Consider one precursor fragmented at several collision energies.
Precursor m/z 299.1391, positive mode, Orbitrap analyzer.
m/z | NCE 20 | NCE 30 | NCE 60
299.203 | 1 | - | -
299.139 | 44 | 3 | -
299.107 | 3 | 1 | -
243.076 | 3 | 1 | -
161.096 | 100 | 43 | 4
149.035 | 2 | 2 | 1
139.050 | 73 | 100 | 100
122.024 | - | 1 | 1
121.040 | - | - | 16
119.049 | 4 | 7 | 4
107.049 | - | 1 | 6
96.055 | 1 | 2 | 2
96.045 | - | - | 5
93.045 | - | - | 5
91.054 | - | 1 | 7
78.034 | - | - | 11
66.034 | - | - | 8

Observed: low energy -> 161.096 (C11H13O+) base peak; high energy -> 139.050 (C6H7N2O2+) base peak.
What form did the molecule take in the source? [M+H]+. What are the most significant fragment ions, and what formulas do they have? 161.096 C11H13O+; 139.050 C6H7N2O2+; 121.040 C6H5N2O+; 78.034 C5H4N+. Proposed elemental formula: C17H18N2O3. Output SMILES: CC1(C)CC(NC(=O)c2cc[nH]c(=O)c2)c2ccccc2O1.
